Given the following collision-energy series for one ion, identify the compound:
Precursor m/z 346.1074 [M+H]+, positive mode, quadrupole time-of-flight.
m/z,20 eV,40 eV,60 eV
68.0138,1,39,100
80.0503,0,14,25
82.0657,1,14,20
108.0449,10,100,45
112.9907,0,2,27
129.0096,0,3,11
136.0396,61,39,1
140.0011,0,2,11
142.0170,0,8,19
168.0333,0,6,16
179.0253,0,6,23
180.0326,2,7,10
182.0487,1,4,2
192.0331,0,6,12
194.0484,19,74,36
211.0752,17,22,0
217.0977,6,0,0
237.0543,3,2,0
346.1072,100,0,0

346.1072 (C16H17ClN5O2+) is most intense at low collision energy but is overtaken by 68.0138 (C3H2NO+) at high collision energy.
FRAGMENTS: 194.0484 C9H9ClN3+, 192.0331 C9H7ClN3+, 180.0326 C8H7ClN3+, 168.0333 C7H7ClN3+, 142.0170 C5H5ClN3+, 140.0011 C5H3ClN3+, 136.0396 C7H6NO2+, 112.9907 C4H2ClN2+
FORMULA: C16H16ClN5O2
SMILES: O=C(c1conc1C1CC1)N1CC2CC1CN2c1ncc(Cl)cn1
NAME: (1S,4S)-2-(5-chloropyrimidin-2-yl)-5-(3-cyclopropyl-1,2-oxazole-4-carbonyl)-2,5-diazabicyclo[2.2.1]heptane
